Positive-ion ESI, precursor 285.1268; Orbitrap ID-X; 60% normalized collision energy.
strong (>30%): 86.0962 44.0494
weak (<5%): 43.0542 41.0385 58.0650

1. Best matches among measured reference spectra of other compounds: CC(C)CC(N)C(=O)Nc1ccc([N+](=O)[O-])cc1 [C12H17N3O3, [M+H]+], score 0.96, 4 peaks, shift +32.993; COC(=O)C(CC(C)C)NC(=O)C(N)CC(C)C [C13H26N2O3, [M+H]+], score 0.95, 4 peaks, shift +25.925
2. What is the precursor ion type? [M+H]+
3. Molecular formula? C13H20N2O3S
4. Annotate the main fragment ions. 86.0962 C5H12N+; 44.0494 C2H6N+; 43.0542 C3H7+; 41.0385 C3H5+
5. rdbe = 5
6. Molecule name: Articaine
7. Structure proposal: CCCNC(C)C(=O)Nc1c(C)csc1C(=O)OC
